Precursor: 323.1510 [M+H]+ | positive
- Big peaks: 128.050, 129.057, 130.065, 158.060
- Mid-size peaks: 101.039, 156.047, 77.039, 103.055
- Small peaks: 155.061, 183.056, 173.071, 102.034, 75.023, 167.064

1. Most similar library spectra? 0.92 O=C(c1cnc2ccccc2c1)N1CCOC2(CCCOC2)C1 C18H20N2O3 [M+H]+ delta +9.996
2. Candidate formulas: C10H20ClFN8O (+1.4 ppm), C18H18N4O2 (+2.3 ppm), C16H17F3N4 (+9.9 ppm); 39 CHNOPSFCl formulas within 10 ppm
3. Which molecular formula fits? C18H18N4O2
4. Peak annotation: 130.065 C9H8N+; 129.057 C9H7N+; 128.050 C9H6N+
5. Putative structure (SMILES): O=C(c1cccc2ncccc12)N1CCCCCC1c1ncon1
6. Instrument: Bruker timsTOF Pro 2
7. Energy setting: 60 eV
8. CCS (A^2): 175.4
